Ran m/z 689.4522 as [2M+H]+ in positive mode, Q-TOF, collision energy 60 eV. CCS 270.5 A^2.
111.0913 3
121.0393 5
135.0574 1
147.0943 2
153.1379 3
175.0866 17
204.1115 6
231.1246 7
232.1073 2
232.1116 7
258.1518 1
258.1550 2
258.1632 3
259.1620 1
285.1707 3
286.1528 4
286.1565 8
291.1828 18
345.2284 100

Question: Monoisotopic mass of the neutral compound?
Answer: 344.2212
Question: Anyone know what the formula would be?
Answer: C19H28N4O2
Question: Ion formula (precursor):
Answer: C38H57N8O4+
Question: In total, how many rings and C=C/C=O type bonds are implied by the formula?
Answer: 8
Question: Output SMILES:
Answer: CC(C)NC(=O)C1CCCN(C(=O)c2ccnc(NC3CCC3)c2)C1
